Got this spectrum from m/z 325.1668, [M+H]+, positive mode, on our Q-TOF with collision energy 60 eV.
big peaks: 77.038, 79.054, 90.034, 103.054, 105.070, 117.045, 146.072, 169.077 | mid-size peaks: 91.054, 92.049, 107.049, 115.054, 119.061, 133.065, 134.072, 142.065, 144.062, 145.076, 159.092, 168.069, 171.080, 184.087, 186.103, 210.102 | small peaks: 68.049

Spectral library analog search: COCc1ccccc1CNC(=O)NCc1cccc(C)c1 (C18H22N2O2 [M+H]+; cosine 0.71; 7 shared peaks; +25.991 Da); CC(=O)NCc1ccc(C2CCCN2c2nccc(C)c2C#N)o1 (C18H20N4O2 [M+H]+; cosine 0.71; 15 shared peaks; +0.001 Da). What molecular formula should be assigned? C18H20N4O2. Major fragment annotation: 169.077 C11H9N2+; 117.045 C7H5N2+; 105.070 C8H9+; 79.054 C6H7+; 77.038 C6H5+. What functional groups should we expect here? amide, nitrile, pyridine, pyrrolidine, furan. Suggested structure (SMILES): CC(=O)NCc1ccc(C2CCCN2c2nc(C)ccc2C#N)o1.
